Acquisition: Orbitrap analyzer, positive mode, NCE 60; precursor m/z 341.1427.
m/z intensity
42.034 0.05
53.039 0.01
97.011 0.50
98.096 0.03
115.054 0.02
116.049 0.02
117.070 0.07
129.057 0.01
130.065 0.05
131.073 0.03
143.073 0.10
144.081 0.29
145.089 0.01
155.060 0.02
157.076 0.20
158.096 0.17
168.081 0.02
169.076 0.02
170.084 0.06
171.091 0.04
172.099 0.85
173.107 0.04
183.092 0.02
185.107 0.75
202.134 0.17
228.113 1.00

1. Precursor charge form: [M+H]+
2. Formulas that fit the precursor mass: C16H22FN2O3P (+0.6 ppm), C18H20N4OS (-1.1 ppm), C12H23Cl2FN6 (+2.6 ppm); 29 CHNOPSFCl formulas within 5 ppm
3. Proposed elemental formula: C18H20N4OS
4. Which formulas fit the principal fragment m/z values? 228.113 C13H14N3O+; 185.107 C12H13N2+; 172.099 C11H12N2+
5. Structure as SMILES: Cn1nccc1-c1ccc(CCNC(=O)NCc2cccs2)cc1
